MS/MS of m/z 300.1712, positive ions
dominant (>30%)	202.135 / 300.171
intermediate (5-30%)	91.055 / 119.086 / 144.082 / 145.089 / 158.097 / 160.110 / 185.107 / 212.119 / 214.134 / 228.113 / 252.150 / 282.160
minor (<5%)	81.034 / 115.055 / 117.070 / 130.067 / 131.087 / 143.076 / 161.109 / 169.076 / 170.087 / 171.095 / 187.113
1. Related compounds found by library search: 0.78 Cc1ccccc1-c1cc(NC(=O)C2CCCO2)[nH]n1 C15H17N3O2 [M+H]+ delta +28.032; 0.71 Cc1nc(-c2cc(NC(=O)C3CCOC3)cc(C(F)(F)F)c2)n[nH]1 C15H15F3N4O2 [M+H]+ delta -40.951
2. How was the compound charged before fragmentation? [M+H]+
3. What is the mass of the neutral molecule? 299.1634
4. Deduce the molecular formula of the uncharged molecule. C17H21N3O2
5. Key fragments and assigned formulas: 282.160 C17H20N3O+, 252.150 C16H18N3+, 214.134 C13H16N3+, 212.119 C13H14N3+, 202.135 C12H16N3+
6. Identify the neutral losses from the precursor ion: H2O (water) to 282.160
7. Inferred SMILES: Cc1cc(C)c(-c2cc(NC(=O)C3CCOC3)n[nH]2)cc1C
8. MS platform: Bruker timsTOF Pro 2
9. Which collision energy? stepped 20/40/60 eV
10. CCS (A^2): 179.6
